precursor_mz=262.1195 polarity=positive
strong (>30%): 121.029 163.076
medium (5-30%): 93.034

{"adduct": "[M+H]+", "candidate_formulas": "C13H15N3O3 (+3.4 ppm), C9H19F3NO2P (+6.4 ppm), C13H15F4N (-7.0 ppm), C10H19N3O3S (-9.5 ppm); 15 CHNOPSFCl formulas within 10 ppm", "formula": "C13H15N3O3", "fragments": "163.076 C10H11O2+, 121.029 C7H5O2+, 93.034 C6H5O+", "groups": "amide; benzene ring", "smiles": "CCCOc1ccc(C(=O)Nc2nonc2C)cc1", "name": "N-(4-methyl-1,2,5-oxadiazol-3-yl)-4-propoxybenzamide", "instrument": "Bruker timsTOF Pro 2", "collision_energy": "20/40/60 eV combined", "ccs": "161.2"}
